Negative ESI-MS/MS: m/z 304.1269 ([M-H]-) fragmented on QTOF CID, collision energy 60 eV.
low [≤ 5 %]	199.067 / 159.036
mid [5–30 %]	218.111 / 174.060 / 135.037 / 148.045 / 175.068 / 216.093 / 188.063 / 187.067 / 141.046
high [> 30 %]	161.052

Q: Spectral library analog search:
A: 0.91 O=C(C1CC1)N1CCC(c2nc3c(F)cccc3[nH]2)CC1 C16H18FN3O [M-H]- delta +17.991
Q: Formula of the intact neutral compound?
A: C16H17F2N3O
Q: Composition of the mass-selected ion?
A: C16H16F2N3O-
Q: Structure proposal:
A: O=C(C1CC1F)N1CCC(c2nc3c(F)cccc3[nH]2)CC1
Q: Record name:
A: rac-4-fluoro-2-{1-[(1R,2R)-2-fluorocyclopropanecarbonyl]piperidin-4-yl}-1H-1,3-benzodiazole
